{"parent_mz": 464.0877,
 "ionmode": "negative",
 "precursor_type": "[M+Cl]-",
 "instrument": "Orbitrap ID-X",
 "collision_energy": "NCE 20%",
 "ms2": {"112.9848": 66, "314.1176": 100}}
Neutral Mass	429.1181
Precursor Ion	C21H23ClN3O3S2-
Formula	C21H23N3O3S2
Rdbe	12
Groups	amide, sulfonamide, benzene ring, thiophene
Smiles	CC1=C(c2ccccc2)S(=O)(=O)N=C1N1CCCN(C(=O)Cc2cccs2)CC1
Name	1-[4-(4-METHYL-1,1-DIOXIDO-5-PHENYL-3-ISOTHIAZOLYL)-1,4-DIAZEPAN-1-YL]-2-(2-THIENYL)ETHANONE
